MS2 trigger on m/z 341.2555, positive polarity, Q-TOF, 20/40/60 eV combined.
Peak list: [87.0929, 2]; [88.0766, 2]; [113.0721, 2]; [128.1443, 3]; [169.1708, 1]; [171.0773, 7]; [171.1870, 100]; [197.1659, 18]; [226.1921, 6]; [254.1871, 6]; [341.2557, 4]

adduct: [M+H]+
formula: C17H32N4O3
smiles: CC(C)(C)CCN1CCN(C(=O)NCC(=O)N2CCOCC2)CC1
